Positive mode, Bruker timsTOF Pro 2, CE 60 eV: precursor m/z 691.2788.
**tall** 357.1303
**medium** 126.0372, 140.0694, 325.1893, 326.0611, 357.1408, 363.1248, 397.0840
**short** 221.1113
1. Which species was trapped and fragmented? [2M+Na]+
2. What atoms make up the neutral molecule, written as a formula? C16H19FN4O3
